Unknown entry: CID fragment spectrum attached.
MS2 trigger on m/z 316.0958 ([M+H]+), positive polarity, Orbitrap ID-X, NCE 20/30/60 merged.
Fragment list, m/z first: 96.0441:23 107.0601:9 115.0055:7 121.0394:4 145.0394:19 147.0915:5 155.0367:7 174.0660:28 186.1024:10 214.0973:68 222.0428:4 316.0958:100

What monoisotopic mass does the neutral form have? 315.0887. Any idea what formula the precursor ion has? C15H15ClN5O+. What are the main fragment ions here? 214.0973 C12H12N3O+, 186.1024 C11H12N3+, 174.0660 C9H8N3O+, 155.0367 C7H8ClN2+, 145.0394 C8H5N2O+, 115.0055 C4H4ClN2+, 107.0601 C6H7N2+. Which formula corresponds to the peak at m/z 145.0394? C8H5N2O+. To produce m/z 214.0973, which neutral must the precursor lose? C3H3ClN2. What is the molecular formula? C15H14ClN5O. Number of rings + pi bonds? 11. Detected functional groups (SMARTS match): aniline nitrogen; pyridine; pyrazole; pyrimidine; aryl chloride. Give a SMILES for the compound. O=c1cc(N2CC(Cn3cc(Cl)cn3)C2)nc2ccccn12.
